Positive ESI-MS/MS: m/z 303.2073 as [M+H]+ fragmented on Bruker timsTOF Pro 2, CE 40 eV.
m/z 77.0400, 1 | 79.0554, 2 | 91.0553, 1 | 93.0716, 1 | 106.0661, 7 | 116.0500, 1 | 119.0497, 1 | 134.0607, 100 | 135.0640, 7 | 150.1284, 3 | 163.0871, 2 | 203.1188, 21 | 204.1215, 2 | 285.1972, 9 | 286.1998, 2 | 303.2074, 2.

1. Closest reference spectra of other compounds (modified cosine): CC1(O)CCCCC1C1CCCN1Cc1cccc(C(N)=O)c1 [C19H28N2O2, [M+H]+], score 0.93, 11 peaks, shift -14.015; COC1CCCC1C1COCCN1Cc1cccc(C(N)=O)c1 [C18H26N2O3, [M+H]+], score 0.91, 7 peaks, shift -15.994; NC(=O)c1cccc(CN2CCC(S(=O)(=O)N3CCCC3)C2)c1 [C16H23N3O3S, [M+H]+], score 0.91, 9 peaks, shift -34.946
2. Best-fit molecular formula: C18H26N2O2
3. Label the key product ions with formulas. 285.1972 C18H25N2O+; 203.1188 C12H15N2O+; 134.0607 C8H8NO+; 106.0661 C7H8N+
4. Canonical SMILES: C1(O)CCCCC1C1CCCN1Cc1cccc(C(N)=O)c1
